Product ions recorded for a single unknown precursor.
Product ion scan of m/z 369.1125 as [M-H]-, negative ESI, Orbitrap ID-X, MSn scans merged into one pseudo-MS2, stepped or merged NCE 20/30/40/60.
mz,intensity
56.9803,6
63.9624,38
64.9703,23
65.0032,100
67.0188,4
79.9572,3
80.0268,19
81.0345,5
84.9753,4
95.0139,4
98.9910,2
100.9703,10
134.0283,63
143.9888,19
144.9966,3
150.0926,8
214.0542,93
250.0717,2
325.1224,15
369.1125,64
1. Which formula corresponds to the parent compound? C16H22N2O6S
2. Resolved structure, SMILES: Cc1oc(C(=O)N2CCCC(C(=O)O)C2)cc1S(=O)(=O)N1CCCC1
